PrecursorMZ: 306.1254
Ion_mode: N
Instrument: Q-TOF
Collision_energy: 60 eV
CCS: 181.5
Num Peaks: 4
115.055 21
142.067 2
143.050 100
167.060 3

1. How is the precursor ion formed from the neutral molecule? [M-H]-
2. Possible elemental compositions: C18H17N3O2 (+2.0 ppm), C13H23FNO4P (-7.2 ppm), C9H20F3N3O5 (-9.2 ppm), C11H22N3O5P (+9.7 ppm); 32 CHNOPSFCl formulas within 10 ppm
3. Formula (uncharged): C18H17N3O2
4. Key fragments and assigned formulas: 143.050 C10H7O-, 115.055 C9H7-
5. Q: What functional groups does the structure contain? amide; benzene ring; pyrazole
6. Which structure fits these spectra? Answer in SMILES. O=C(COc1ccc2ccccc2c1)Nc1cc(C2CC2)n[nH]1
